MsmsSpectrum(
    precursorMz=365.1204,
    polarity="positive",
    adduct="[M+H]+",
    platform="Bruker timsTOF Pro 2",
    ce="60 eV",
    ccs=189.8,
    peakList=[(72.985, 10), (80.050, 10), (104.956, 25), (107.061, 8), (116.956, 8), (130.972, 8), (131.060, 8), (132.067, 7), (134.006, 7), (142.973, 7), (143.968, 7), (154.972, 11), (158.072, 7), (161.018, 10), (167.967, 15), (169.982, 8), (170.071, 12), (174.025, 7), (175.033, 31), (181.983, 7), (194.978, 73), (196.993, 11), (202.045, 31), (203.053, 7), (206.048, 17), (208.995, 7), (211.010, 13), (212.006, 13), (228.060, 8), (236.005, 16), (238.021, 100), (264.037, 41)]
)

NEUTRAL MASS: 364.1125
PRECURSOR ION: C17H22ClN4OS+
FRAGMENTS: 264.037 C12H11ClN3S+, 238.021 C10H9ClN3S+, 194.978 C8H4ClN2S+
FORMULA: C17H21ClN4OS
RDBE: 9
GROUPS: alcohol, tertiary amine, aniline nitrogen, piperazine, thiophene, aryl chloride
SMILES: OC1CCCC1N1CCN(c2ccc(-c3ccc(Cl)s3)nn2)CC1
